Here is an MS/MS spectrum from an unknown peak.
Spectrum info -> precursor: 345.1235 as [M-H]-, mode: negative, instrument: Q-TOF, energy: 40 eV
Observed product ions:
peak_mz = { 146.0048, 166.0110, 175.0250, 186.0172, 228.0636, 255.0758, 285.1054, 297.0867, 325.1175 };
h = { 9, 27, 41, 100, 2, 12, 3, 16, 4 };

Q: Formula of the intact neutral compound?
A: C16H18F4N2O2
Q: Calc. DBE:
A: 7
Q: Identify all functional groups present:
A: amide; benzene ring; pyrrolidine; trifluoromethyl; aryl fluoride
Q: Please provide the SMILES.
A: CC(C)C(=O)N1CCCC1C(=O)Nc1cc(C(F)(F)F)ccc1F
